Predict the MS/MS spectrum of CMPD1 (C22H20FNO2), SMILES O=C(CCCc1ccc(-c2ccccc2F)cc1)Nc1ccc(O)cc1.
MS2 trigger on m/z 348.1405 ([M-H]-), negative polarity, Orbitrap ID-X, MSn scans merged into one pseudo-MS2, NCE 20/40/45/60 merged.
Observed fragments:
m/z 107.0374|61,108.0453|37,134.0246|3,286.1225|8,328.1330|3,348.1388|100.
